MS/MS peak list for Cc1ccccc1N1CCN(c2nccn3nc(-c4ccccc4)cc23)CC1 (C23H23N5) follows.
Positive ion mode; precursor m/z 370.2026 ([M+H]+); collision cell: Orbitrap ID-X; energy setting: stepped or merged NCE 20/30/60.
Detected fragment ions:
237.1135=100 = C14H13N4+ / 370.2020=70 = C23H24N5+ / 263.1292=19 = C16H15N4+ / 134.0713=17 / 160.1119=7 = C11H14N+ / 118.0650=5 = C8H8N+
134.0964=4 = C9H12N+ / 119.0729=3 = C8H9N+ / 107.0603=3 / 182.0714=2 / 209.0826=2 = C12H9N4+
